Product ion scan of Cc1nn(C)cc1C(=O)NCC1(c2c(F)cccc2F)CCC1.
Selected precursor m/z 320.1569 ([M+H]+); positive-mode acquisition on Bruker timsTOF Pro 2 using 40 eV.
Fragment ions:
m=82.028 h=5
m=97.076 h=16 C5H9N2+
m=123.056 h=40 C6H7N2O+
m=127.036 h=100 C7H5F2+
m=133.045 h=5 C9H6F+
m=140.082 h=5 C6H10N3O+
m=153.052 h=11 C9H7F2+
m=292.127 h=7 C15H16F2N3O+
Collision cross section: 170.9
